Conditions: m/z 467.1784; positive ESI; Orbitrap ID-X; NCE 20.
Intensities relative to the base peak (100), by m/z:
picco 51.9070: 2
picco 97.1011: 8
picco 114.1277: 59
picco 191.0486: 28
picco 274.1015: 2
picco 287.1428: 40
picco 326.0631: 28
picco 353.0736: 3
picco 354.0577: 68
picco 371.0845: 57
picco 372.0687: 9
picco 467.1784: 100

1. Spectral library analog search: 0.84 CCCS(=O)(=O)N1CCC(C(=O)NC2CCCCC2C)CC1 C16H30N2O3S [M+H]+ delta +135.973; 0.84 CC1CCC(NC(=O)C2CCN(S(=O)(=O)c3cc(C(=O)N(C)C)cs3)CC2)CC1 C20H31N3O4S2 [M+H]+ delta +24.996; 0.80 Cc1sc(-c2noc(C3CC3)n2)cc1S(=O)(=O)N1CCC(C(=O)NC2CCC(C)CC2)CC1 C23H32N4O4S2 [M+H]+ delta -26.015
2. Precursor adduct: [M+H]+
3. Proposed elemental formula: C21H30N4O4S2
4. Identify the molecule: 1-{[4-(5-ETHYL-1,2,4-OXADIAZOL-3-YL)THIOPHEN-2-YL]SULFONYL}-N-(4-METHYLCYCLOHEXYL)PIPERIDINE-3-CARBOXAMIDE
5. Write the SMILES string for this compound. CCc1nc(-c2csc(S(=O)(=O)N3CCCC(C(=O)NC4CCC(C)CC4)C3)c2)no1
